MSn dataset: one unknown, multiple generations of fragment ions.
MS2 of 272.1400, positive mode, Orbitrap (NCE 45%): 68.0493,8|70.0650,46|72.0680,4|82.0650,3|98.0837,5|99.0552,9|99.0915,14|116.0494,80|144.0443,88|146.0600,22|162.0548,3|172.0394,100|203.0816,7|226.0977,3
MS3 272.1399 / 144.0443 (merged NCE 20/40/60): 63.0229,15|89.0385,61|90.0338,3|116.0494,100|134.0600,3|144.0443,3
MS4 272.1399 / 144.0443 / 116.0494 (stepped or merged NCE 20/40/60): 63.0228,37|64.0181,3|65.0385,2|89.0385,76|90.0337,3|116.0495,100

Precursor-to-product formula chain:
C15H18N3O2+, minus C6H12N2O gives C9H6NO+, minus CO gives C8H6N+
{"adduct": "[M+H]+", "formula": "C15H17N3O2", "smiles": "CN(C(=O)c1cc(=O)[nH]c2ccccc12)C1CCNC1"}
